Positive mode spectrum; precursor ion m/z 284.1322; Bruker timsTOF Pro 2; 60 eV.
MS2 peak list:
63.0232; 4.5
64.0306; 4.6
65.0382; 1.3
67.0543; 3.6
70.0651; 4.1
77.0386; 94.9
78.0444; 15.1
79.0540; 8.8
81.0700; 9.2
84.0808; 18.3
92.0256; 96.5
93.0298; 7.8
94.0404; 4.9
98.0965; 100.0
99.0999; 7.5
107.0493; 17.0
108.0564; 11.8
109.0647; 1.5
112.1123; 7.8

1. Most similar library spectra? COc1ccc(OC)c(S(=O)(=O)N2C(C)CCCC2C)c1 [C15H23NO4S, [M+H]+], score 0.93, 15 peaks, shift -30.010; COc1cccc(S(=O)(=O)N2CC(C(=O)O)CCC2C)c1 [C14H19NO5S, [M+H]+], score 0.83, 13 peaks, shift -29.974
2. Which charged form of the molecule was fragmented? [M+H]+
3. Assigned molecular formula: C14H21NO3S
4. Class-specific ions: 84.0808 = tetrahydropyridinium (piperidine type), 77.0386 = phenyl
5. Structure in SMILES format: c1cc(OC)cc(S(=O)(=O)N2C(C)CCCC2C)c1
